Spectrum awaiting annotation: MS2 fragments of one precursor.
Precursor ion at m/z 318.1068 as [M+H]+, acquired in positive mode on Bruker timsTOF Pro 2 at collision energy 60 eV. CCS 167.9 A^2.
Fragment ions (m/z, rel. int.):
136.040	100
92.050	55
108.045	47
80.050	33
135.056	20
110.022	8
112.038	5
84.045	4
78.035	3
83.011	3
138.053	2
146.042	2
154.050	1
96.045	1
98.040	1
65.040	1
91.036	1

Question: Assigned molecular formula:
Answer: C13H14F3N3O3
Question: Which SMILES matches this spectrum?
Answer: Cc1cncc(C(=O)NC2CCN(CC(F)(F)F)C2=O)c1O
